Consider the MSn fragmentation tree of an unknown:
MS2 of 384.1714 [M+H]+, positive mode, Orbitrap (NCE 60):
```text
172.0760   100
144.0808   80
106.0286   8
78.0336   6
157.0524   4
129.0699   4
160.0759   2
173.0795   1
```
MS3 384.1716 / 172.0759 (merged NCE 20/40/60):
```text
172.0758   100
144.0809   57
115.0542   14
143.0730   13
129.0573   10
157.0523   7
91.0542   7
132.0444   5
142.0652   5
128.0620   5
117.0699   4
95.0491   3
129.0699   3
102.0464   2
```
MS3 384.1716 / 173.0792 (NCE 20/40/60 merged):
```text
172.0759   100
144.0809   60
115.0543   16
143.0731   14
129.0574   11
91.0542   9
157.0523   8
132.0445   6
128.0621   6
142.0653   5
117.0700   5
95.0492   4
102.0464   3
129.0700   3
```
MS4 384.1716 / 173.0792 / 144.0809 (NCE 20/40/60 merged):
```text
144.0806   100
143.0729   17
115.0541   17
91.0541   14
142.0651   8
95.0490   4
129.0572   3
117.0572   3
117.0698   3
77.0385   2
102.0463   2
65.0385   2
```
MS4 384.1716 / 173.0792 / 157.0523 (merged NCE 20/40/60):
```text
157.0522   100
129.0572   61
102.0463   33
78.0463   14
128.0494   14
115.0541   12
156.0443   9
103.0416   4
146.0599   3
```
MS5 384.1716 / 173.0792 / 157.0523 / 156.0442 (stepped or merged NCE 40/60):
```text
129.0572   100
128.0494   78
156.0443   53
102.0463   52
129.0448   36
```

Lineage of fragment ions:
C24H22N3O2+, minus C13H12N2O gives C11H10NO+
FORMULA	C24H21N3O2
SMILES	Cc1ccccc1N(Cc1cc2cccc(C)c2[nH]c1=O)C(=O)c1cccnc1
